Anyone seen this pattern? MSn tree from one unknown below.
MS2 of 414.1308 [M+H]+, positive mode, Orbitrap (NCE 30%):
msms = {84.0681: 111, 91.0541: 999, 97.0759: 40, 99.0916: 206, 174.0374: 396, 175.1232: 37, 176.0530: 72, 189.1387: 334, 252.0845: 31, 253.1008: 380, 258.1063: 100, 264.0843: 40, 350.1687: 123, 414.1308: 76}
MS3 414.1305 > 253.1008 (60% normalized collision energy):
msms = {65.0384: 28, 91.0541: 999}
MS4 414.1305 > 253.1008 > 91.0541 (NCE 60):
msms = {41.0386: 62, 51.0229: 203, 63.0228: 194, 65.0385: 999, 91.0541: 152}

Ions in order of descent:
C21H24N3O2S2+ -(C9H7NS)-> C12H17N2O2S+ -(C5H10N2O2S)-> C7H7+
{"formula": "C21H23N3O2S2", "smiles": "O=S(=O)(Cc1ccccc1)N1CCN(Cc2nc(-c3ccccc3)cs2)CC1"}
